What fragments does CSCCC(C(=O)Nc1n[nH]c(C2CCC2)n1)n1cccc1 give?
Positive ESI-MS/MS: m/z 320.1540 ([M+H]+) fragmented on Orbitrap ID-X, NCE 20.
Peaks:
above 30% of base peak: 106.065 [C7H8N+], 154.068 [C8H12NS+], 272.150 [C14H18N5O+], 320.153 [C15H22N5OS+] | 5-30%: 139.098 [C6H11N4+] | below 5%: 61.011 [C2H5S+], 225.117 [C10H17N4S+], 244.119 [C12H14N5O+], 253.111 [C11H17N4OS+]
